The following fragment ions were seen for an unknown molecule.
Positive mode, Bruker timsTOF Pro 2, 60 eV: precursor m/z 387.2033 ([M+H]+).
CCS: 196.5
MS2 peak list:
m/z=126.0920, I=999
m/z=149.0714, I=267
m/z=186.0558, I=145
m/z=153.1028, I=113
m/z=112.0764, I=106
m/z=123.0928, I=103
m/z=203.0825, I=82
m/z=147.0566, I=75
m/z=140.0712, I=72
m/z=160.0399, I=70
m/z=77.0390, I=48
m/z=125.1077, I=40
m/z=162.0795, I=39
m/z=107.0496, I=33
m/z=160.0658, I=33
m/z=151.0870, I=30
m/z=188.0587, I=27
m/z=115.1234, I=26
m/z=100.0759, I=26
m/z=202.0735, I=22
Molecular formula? C20H26N4O4. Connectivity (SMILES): COc1ccc(-c2noc(CCCC(=O)N3CCN(C)C(=O)C3(C)C)n2)cc1.
